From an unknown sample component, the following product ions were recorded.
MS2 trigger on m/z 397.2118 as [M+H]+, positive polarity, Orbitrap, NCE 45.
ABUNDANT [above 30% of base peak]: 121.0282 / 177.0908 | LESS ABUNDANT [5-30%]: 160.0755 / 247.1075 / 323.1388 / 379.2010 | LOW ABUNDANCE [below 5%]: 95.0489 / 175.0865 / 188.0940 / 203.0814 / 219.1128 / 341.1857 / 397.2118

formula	C23H28N2O4
smiles	CCCCOc1ccc(C(=O)Nc2ccc(OC)c(N3CCCCC3=O)c2)cc1
